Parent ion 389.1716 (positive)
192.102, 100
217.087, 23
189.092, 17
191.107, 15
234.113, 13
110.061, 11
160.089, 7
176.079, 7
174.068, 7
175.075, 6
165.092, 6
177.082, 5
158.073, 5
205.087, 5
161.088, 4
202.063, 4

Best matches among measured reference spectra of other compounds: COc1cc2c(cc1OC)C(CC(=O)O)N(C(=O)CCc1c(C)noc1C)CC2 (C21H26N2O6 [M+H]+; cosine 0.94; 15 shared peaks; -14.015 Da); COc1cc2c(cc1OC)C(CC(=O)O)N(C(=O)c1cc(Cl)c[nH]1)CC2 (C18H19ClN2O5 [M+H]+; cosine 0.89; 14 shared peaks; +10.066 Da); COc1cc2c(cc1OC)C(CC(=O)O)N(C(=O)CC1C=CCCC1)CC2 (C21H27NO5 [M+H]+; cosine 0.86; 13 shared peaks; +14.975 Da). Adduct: [M+H]+. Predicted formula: C20H24N2O6. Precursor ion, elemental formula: C20H25N2O6+. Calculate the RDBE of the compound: 10. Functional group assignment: carboxylic acid; amide; methoxy; benzene ring. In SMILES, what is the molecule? COc1cc2c(cc1OC)C(CC(=O)O)N(C(=O)Cc1c(C)noc1C)CC2. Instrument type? Bruker timsTOF Pro 2. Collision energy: 40 eV. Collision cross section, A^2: 195.8.
